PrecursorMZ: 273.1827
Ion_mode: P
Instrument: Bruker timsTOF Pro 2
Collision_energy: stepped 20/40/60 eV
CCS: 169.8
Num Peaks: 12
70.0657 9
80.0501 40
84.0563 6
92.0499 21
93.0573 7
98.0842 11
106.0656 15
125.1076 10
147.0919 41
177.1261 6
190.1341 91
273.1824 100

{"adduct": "[M+H]+", "neutral_mass": "272.1749", "precursor_ion": "C14H21N6+", "fragments": "190.1341 C11H16N3+; 147.0919 C9H11N2+; 80.0501 C5H6N+", "formula": "C14H20N6", "rdbe": "8", "groups": "tertiary amine; pyridine; piperazine", "smiles": "Cn1nncc1CN1CCN(Cc2ccncc2)CC1"}
